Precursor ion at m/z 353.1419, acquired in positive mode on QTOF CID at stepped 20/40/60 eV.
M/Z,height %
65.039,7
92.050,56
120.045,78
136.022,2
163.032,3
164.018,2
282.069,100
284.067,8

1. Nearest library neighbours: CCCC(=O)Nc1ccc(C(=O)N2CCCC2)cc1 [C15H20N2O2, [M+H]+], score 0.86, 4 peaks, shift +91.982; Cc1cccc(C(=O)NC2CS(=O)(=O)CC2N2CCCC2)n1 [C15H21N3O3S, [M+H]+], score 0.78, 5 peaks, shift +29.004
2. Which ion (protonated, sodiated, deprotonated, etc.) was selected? [M+H]+
3. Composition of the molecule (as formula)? C19H20N4OS
4. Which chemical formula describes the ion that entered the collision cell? C19H21N4OS+
5. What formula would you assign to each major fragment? 282.069 C15H12N3OS+; 163.032 C8H7N2S+; 120.045 C7H6NO+; 92.050 C6H6N+; 65.039 C5H5+
6. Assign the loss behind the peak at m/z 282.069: C4H9N
7. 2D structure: Cc1cnccc1C(=O)Nc1nc2ccc(CN(C)C3CC3)cc2s1
